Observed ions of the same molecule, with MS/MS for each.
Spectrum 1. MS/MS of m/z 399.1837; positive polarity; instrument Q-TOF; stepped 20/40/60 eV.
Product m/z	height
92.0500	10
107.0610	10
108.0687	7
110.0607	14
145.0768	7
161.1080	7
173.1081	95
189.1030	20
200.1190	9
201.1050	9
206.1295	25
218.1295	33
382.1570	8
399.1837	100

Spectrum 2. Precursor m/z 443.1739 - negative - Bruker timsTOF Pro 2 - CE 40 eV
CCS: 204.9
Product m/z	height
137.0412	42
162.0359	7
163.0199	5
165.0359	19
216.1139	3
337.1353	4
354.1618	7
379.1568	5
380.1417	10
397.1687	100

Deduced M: 398.1764 from 399.1837 as [M+H]+; 398.1757 from 443.1739 as [M+HCOO]-.
1. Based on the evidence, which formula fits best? C21H23FN4O3
2. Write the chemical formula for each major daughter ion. from the [M+HCOO]- precursor, 397.1687 C21H22FN4O3-; 380.1417 C21H19FN3O3-; 165.0359 C9H6FO2-; 162.0359 C9H5FNO-; 137.0412 C8H6FO-
3. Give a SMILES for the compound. NC(=O)C1CCN(c2ncccc2CNC(=O)C2Cc3cc(F)ccc3O2)CC1
